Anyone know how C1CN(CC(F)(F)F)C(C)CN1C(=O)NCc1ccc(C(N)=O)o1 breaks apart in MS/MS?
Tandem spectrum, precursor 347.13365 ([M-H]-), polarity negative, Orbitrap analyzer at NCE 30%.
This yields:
strong (>30%): 41.99805
medium (5-30%): 110.02431 165.02977 327.12711 347.13419
